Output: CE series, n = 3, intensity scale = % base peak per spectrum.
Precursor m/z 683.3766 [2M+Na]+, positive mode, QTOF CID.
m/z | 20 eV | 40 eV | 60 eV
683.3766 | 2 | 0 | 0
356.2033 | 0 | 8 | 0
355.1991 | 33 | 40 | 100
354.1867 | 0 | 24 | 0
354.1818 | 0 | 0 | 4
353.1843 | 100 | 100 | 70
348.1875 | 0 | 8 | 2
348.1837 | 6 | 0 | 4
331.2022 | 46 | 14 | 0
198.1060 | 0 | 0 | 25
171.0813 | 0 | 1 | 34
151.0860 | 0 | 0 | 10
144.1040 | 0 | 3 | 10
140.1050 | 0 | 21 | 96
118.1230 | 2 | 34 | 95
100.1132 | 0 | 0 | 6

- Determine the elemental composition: C19H26N2O3
- Candidate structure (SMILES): COc1ccc2cc(CNC(=O)N(CC(C)O)C(C)C)ccc2c1
